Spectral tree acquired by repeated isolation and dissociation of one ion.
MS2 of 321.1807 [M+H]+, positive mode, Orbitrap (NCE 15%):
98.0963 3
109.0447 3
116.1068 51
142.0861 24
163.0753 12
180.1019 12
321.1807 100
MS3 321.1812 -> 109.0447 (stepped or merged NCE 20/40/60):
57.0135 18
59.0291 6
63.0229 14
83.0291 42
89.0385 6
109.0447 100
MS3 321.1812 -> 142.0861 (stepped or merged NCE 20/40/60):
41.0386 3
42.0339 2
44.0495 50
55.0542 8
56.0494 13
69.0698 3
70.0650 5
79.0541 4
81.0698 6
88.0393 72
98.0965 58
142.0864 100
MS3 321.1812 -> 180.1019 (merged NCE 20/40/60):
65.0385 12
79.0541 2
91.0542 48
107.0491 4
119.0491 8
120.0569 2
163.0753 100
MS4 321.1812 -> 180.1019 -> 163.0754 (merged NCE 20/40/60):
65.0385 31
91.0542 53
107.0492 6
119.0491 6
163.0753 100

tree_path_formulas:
C17H25N2O4+ -(C10H13NO2)-> C7H12NO2+
C17H25N2O4+ -(C7H11NO2)-> C10H14NO2+ -(H3N)-> C10H11O2+
formula	C17H24N2O4
smiles	O=C(NCCc1ccc2c(c1)OCCO2)N1CCCC(CO)C1
